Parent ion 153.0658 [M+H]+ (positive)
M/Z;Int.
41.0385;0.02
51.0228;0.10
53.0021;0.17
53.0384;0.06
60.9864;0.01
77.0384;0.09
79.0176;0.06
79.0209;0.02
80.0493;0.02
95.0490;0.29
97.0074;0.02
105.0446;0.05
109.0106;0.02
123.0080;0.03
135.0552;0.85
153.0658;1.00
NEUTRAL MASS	152.0586
CANDIDATE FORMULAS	C7H8N2O2 (-0.4 ppm)
FORMULA	C7H8N2O2
RDBE	5
SMILES	O=C(O)c1cc2n(n1)CCC2
INSTRUMENT	Orbitrap ID-X, MSn scans merged into one pseudo-MS2
COLLISION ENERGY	stepped or merged NCE 20/40/45/60
